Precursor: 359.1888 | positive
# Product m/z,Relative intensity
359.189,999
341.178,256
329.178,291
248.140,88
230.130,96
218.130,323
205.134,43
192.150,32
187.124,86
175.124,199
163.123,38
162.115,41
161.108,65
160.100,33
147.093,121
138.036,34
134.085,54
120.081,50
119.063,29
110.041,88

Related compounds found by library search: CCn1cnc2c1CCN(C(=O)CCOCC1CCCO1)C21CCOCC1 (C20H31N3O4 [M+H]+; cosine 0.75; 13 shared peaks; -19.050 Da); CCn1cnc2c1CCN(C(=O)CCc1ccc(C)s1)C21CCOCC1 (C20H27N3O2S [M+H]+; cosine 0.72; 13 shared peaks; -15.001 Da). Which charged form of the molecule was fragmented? [M+H]+. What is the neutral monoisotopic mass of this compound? 358.1805. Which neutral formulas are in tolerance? C20H27N2O2P (+1.4 ppm), C19H23FN4O2 (+2.8 ppm), C14H26N6O3S (+7.9 ppm), C16H24F6N2 (-7.9 ppm), C12H28FN4O5P (+9.5 ppm); 59 CHNOPSFCl formulas within 10 ppm. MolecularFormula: C19H23FN4O2. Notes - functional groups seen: amide; pyridine; imidazole; aryl fluoride. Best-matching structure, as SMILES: CCn1cnc2c1CCN(C(=O)Cc1ccc(F)cn1)C21CCOCC1. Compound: 1-{1-ethyl-1,5,6,7-tetrahydrospiro[imidazo[4,5-c]pyridine-4,4'-oxan]-5-yl}-2-(5-fluoropyridin-2-yl)ethan-1-one. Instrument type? Bruker timsTOF Pro 2. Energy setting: 20/40/60 eV combined. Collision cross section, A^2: 183.6.
